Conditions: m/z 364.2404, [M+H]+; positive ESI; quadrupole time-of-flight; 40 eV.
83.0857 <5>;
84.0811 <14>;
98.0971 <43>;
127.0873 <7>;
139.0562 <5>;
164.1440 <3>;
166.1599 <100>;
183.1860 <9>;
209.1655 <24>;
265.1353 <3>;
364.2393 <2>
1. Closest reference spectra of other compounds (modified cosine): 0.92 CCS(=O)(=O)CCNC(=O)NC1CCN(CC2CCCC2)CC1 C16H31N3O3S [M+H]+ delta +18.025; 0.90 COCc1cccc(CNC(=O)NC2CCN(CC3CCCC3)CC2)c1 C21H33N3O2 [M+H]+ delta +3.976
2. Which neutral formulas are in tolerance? C19H35ClFNO2 (-2.5 ppm), C20H30FN3O2 (+2.5 ppm), C20H33N3OS (-3.6 ppm), C17H31F6N (-8.1 ppm), C18H38NO2PS (-8.2 ppm); 23 CHNOPSFCl formulas within 10 ppm
3. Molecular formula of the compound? C20H30FN3O2
4. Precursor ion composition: C20H31FN3O2+
5. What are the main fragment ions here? 166.1599 C11H20N+; 98.0971 C6H12N+; 84.0811 C5H10N+
6. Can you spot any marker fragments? 84.0811 = tetrahydropyridinium (piperidine type)
7. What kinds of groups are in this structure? methoxy, tertiary amine, urea, benzene ring, piperidine, aryl fluoride
8. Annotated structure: COc1cc(F)cc(CNC(=O)NC2CCN(CC3CCCC3)CC2)c1
